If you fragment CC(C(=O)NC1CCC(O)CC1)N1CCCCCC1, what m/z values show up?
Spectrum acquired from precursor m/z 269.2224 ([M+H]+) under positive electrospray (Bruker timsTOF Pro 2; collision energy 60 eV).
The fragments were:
**High [> 30 %]** 126.128 [C8H16N+]
**Mid [5–30 %]** 72.081 [C4H10N+], 83.086 [C6H11+]
Ion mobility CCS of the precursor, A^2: 171.5
